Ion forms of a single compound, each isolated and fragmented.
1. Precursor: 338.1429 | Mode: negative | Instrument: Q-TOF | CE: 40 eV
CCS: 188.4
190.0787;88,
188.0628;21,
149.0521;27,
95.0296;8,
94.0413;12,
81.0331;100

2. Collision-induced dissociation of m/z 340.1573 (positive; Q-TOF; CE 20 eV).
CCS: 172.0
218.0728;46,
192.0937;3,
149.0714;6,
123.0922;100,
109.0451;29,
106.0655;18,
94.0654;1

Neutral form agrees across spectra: 339.1502 from 338.1429 as [M-H]-, 339.1500 from 340.1573 as [M+H]+.
Q: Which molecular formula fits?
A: C18H18FN5O
Q: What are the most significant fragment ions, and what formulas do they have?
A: from the [M-H]- precursor, 190.0787 C10H9FN3-; 188.0628 C10H7FN3-; 95.0296 C6H4F-; 94.0413 C4H4N3-
Q: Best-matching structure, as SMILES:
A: n1ccccc1CCNC(=O)Nc1ccnn1Cc1ccc(F)cc1
